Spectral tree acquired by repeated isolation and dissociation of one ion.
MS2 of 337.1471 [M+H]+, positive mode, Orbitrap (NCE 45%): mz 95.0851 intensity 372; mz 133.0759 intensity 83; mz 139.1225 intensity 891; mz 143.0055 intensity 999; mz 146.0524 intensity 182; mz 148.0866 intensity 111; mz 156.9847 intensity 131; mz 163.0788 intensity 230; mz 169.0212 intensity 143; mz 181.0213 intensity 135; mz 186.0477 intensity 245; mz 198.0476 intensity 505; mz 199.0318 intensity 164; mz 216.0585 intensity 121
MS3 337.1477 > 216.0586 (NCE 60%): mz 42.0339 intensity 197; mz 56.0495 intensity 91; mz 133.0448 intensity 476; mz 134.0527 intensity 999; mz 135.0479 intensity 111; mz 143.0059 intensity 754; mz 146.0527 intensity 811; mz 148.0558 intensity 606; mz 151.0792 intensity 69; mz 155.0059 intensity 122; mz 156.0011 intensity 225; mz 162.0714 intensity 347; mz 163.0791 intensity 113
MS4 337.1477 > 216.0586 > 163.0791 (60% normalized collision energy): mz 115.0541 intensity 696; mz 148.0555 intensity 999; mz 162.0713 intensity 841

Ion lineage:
C18H23ClFN2O+ -(C8H11N)-> C10H12ClFNO+ -(ClH2O)-> C10H10FN+
Formula	C18H22ClFN2O
Smiles	CC1(C#N)CCC(NC2CCOC2c2ccc(Cl)c(F)c2)CC1
